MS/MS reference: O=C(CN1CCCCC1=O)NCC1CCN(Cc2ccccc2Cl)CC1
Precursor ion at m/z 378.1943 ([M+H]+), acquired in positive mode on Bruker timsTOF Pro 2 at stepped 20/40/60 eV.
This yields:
30-100%: 84.0817 [C5H10N+],112.0763 [C6H10NO+],125.0158 [C7H6Cl+],378.1950 [C20H29ClN3O2+]
5-30%: 140.0714 [C7H10NO2+],222.1048 [C13H17ClN+]
0-5%: 239.1318 [C13H20ClN2+]
